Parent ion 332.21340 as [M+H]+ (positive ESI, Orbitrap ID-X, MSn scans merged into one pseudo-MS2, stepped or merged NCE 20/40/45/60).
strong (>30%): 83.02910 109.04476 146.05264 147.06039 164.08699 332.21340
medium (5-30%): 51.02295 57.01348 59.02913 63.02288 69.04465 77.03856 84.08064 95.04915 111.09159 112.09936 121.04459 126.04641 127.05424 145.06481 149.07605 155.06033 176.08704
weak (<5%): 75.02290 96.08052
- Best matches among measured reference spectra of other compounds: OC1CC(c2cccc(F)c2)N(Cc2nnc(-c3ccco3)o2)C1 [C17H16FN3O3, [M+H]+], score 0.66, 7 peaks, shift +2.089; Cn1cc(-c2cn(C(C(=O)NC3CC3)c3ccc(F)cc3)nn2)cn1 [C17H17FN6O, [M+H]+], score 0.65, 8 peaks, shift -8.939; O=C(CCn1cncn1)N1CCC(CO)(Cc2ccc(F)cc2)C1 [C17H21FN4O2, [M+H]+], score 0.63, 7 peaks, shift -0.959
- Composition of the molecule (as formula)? C19H26FN3O
- Can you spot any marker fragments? 109.04476 = fluorobenzyl, 77.03856 = phenyl
- What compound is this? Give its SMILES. O=C(NC1CC1)C(c1ccc(F)cc1)N1CCC(N2CCCC2)C1
